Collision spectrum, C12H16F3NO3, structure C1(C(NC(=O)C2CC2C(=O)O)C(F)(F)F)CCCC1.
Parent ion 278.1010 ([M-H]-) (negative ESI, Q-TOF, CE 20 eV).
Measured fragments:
(278.1012;100)
(234.1114;98)
(68.9965;15)
(164.1075;13)
(214.1040;2)
CCS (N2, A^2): 157.0
